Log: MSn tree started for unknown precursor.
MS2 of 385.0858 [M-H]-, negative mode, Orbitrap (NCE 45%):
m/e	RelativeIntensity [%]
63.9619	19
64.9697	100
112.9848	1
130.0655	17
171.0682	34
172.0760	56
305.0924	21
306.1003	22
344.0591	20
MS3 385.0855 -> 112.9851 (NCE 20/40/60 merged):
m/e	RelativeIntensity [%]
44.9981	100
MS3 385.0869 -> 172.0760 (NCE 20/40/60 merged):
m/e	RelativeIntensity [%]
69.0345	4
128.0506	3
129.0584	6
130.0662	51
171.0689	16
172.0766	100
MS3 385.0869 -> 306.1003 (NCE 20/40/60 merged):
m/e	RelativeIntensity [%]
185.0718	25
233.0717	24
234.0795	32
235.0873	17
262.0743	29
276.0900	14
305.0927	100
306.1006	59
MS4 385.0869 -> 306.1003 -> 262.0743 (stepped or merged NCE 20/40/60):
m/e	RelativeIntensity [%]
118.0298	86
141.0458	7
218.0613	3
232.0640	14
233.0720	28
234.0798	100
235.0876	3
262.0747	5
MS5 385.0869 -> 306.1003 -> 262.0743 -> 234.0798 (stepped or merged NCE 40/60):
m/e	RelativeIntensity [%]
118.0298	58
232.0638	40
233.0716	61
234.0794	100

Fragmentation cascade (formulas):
C19H17N2O5S- -(C8H7NO4S)-> C11H10NO-
1. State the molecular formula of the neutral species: C19H18N2O5S
2. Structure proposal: Cc1noc(C)c1-c1ccc(S(=O)(=O)NCc2ccc3c(c2)OCO3)cc1
3. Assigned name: N-[(2H-1,3-BENZODIOXOL-5-YL)METHYL]-4-(3,5-DIMETHYL-1,2-OXAZOL-4-YL)BENZENE-1-SULFONAMIDE
